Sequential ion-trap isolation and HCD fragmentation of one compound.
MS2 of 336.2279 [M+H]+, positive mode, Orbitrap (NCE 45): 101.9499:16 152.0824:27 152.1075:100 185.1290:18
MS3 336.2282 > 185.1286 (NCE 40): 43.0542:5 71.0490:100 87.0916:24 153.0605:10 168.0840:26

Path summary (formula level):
C18H30N3O3+ -(C9H13NO)-> C9H17N2O2+
1. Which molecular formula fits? C18H29N3O3
2. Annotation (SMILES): O=C(CC1CC2CCC(C1)N2)N1CCN(C(=O)C2CCCO2)CC1
